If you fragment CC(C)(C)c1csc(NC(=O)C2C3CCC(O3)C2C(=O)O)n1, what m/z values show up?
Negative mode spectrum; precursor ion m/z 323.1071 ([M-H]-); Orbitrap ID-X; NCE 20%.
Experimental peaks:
155.0650:100 167.0352:14 111.0090:7 323.1069:3
